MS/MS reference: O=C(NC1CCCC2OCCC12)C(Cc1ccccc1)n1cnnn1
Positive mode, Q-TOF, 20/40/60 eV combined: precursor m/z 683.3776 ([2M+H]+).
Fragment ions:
strong (>30%): 190.0981 342.1937 [C18H24N5O2+]
medium (5-30%): 107.0870 [C8H11+] 120.0811 [C8H10N+] 145.0765 272.1662 [C17H22NO2+] 314.1870
weak (<5%): 81.0703 [C6H9+] 125.0971 [C8H13O+] 148.0745 286.1905
Ion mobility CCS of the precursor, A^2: 275.2
